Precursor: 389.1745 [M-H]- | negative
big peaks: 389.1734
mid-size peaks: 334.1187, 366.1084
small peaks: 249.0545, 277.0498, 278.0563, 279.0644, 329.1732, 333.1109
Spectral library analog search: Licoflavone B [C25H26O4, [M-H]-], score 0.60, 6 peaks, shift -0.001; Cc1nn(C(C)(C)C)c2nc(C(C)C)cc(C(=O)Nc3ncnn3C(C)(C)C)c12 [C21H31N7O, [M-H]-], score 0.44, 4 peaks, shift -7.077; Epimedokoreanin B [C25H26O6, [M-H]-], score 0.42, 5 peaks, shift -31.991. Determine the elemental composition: C25H26O4. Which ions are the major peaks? 334.1187 C21H18O4-, 333.1109 C21H17O4-. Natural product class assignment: Shikimates and Phenylpropanoids / Isoflavonoids / Isoflavones. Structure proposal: CC(C)=CCc1cc(-c2coc3c(CC=C(C)C)c(O)ccc3c2=O)ccc1O. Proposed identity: Erysubin f. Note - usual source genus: Erythrina. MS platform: Orbitrap ID-X. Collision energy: stepped or merged NCE 20/45/60.
